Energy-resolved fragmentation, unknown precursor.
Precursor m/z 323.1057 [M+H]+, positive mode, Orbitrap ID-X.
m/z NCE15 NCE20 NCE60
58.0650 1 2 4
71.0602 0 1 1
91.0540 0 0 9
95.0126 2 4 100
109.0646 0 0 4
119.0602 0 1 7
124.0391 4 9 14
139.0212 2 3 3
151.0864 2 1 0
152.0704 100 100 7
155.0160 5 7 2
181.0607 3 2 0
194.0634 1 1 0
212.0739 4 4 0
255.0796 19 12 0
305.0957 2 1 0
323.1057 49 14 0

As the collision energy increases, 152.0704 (C8H10NO2+) gives way to 95.0126 (C5H3O2+) as the dominant ion.
Fragments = 255.0796 C11H15N2O3S+, 152.0704 C8H10NO2+, 124.0391 C6H6NO2+, 95.0126 C5H3O2+
Formula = C15H18N2O4S
Smiles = Cc1ccc(S(=O)(=O)NCCCNC(=O)c2ccco2)cc1
